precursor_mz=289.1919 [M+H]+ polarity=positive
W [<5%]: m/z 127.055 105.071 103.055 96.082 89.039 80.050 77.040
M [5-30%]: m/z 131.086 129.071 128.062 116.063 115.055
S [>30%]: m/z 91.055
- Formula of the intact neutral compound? C17H24N2O2
- Ring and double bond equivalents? 7
- What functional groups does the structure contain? amide, alcohol, tertiary amine, benzene ring, piperidine
- Compound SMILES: NC(=O)CC1(O)CCCN(CCC=Cc2ccccc2)C1
- Instrument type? Bruker timsTOF Pro 2
- Which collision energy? 60 eV
- CCS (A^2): 169.9
